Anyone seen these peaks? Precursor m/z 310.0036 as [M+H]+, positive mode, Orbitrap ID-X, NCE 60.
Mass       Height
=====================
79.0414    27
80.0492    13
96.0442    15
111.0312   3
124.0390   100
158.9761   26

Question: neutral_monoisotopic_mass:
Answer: 308.9959
Question: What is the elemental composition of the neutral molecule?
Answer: C14H9Cl2NO3
Question: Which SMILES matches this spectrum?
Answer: O=C(COC(=O)c1ccncc1)c1ccc(Cl)c(Cl)c1
